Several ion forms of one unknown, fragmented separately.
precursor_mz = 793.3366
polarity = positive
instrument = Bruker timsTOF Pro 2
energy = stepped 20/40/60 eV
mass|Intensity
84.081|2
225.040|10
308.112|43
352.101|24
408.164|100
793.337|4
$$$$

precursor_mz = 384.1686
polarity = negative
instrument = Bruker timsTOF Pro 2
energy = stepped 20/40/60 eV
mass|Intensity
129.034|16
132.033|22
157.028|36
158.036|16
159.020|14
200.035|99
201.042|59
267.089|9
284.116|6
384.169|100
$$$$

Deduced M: 385.1737 from 793.3366 as [2M+Na]+, 385.1759 from 384.1686 as [M-H]-.
Q: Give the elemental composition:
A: C19H23N5O4
Q: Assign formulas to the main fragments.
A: from the [M-H]- precursor, 284.116 C14H14N5O2-; 267.089 C14H11N4O2-; 201.042 C9H5N4O2-; 159.020 C8H3N2O2-; 158.036 C8H4N3O-
Q: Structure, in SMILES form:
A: CC(C)(C)OC(=O)NC1(c2noc(-c3cccc4[nH]c(=O)[nH]c34)n2)CCCC1
